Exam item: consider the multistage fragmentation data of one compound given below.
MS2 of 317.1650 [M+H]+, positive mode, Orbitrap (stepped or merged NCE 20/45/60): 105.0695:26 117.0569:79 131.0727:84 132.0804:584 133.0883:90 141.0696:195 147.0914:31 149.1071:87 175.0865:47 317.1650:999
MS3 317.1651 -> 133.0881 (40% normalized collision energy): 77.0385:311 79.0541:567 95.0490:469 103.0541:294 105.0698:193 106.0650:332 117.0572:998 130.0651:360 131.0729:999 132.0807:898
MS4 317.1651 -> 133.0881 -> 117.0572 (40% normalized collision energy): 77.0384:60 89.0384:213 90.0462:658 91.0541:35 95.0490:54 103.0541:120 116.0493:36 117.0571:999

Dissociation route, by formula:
C21H21N2O+ -(C12H10NO)-> C9H11N+ -(CH4)-> C8H7N+
Q: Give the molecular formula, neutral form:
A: C21H20N2O
Q: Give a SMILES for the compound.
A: c1cc(CC(=O)NCc2ccc(C3CC3)nc2)c2ccccc2c1
